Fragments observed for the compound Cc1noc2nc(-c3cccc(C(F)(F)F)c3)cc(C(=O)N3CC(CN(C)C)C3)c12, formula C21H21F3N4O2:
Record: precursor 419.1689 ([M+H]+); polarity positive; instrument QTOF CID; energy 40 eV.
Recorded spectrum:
strong (>30%): 277.0595 [C14H8F3N2O+] 305.0538 [C15H8F3N2O2+]
medium (5-30%): 376.1259 [C19H17F3N3O2+]
weak (<5%): 98.0965 [C6H12N+] 106.0294 116.1075 322.0803 [C15H11F3N3O2+]
